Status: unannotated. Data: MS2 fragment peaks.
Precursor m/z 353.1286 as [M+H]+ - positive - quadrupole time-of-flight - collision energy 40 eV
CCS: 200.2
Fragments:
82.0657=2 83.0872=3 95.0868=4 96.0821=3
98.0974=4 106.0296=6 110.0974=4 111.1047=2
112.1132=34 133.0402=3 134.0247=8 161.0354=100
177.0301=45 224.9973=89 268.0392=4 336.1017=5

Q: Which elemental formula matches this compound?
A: C15H20N4O4S
Q: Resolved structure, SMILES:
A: c1(=O)[nH]c(=O)c2cc(S(=O)(=O)N3CCCC(C)C3CN)ccc2[nH]1
